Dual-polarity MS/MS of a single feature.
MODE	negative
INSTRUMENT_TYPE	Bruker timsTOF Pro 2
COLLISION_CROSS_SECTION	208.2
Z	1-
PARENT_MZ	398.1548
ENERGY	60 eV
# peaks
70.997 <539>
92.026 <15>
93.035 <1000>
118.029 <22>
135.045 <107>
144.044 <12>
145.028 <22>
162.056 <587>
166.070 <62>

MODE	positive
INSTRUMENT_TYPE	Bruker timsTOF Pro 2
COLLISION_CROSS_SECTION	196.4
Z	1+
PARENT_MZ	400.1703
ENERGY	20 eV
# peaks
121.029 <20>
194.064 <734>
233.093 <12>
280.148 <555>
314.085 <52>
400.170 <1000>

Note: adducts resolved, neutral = 399.1621 from 398.1548 as [M-H]-, 399.1630 from 400.1703 as [M+H]+.
1. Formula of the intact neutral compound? C21H25N3O3S
2. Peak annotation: from the [M-H]- precursor, 166.070 C9H12NS-; 162.056 C9H8NO2-; 135.045 C8H7O2-; 93.035 C6H5O-
3. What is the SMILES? Cc1nc(C2CCCC2)sc1C(=O)N1CCN(C(=O)c2ccccc2O)CC1
4. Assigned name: 2-[4-(2-cyclopentyl-4-methyl-1,3-thiazole-5-carbonyl)piperazine-1-carbonyl]phenol
